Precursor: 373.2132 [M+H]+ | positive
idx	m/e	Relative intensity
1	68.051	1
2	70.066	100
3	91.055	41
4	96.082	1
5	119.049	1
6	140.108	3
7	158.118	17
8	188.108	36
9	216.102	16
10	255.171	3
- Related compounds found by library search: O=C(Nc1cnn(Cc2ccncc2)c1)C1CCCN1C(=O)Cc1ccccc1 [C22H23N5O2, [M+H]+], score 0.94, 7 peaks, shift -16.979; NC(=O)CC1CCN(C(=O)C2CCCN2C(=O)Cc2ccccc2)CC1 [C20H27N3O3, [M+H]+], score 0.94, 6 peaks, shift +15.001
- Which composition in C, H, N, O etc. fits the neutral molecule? C21H28N2O4
- For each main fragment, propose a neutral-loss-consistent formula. 216.102 C13H14NO2+; 188.108 C12H14NO+; 158.118 C8H16NO2+; 91.055 C7H7+; 70.066 C4H8N+
- Any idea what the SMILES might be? O=C(O)CCC1CCCN(C(=O)C2CCCN2C(=O)Cc2ccccc2)C1
- MS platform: Bruker timsTOF Pro 2
- Collision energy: 40 eV
- CCS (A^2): 183.7
